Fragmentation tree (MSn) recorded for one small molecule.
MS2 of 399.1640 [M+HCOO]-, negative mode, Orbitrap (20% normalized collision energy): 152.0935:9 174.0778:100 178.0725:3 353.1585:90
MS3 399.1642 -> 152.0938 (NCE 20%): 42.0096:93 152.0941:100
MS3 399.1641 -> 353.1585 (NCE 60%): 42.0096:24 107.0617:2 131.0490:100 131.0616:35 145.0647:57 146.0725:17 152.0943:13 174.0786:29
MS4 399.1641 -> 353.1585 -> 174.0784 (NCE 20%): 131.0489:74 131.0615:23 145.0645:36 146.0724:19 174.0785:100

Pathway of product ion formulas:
C16H19N10O3- -(C10H9N5O3)-> C6H10N5-
C16H19N10O3- -(CH2O2)-> C15H17N10O- -(C7H9N5O)-> C8H8N5-
Formula: C15H18N10O
Smiles: Cc1nnnn1-c1cccc(NC(=O)NC2CCc3nnnn3CC2)c1
